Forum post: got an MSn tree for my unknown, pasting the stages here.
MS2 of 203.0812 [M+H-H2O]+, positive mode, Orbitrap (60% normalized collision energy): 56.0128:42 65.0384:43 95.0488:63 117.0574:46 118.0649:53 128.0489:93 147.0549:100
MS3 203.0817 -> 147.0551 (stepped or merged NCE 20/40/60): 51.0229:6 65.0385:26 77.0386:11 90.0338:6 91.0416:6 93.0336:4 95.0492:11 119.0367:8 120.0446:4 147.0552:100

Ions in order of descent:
C11H11N2O2+ -(C3H4O)-> C8H7N2O+
{"formula": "C11H12N2O3", "smiles": "O=C1NCCCN1c1cccc(C(=O)O)c1"}
